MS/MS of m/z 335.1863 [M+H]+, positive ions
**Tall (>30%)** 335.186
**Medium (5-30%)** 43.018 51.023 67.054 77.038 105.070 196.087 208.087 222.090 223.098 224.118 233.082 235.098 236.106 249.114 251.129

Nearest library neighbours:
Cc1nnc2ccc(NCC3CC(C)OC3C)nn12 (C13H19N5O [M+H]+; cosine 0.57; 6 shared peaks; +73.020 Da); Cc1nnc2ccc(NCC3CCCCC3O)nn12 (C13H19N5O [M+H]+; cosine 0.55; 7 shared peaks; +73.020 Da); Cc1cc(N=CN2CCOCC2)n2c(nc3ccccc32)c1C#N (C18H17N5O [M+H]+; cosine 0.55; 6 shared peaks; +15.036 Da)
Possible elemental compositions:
C20H30S2 (+0.4 ppm), C20H22N4O (-1.0 ppm), C17H23FN4O2 (-4.4 ppm); 16 CHNOPSFCl formulas within 5 ppm
Give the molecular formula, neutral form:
C20H22N4O
Substructure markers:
77.038 = phenyl
Which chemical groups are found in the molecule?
nitrile, benzene ring, pyridine, imidazole
Best-matching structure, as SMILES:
CCc1c(C)c(C#N)c2nc3ccccc3n2c1NCC1CCCO1
Which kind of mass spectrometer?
Orbitrap ID-X, MSn scans merged into one pseudo-MS2
Collision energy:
stepped or merged NCE 20/40/60
